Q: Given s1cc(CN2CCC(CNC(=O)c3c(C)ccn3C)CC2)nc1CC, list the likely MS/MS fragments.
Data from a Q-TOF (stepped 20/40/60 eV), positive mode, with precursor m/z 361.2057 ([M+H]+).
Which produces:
over 30%	361.2066 122.0604 126.0375
5 to 30%	266.1328 70.9957 247.0907 223.1269 94.0653
up to 5%	221.1110
Collision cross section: 188.3
